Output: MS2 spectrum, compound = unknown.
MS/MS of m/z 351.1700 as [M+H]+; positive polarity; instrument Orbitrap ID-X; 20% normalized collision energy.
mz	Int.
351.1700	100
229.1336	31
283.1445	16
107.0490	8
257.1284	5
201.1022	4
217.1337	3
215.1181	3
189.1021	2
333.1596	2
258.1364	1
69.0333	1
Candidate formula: C21H22N2O3. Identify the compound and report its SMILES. O=C(COc1ccccc1)Nc1ccc2c(c1)N(C(=O)C1CC1)CCC2.
